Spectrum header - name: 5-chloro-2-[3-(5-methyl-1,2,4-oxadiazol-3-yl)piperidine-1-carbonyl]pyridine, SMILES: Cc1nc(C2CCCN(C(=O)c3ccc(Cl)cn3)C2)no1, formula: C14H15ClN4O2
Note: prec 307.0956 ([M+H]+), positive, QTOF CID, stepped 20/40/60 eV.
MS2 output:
peakList = [(307.096, 590, "C14H16ClN4O2+"), (265.086, 992, "C12H14ClN4O+"), (247.075, 118, "C12H12ClN4+"), (236.059, 36), (139.990, 215, "C6H3ClNO+"), (130.006, 24), (111.995, 999, "C5H3ClN+"), (109.077, 75, "C6H9N2+"), (76.018, 93, "C5H2N+")]
Collision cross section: 166.4
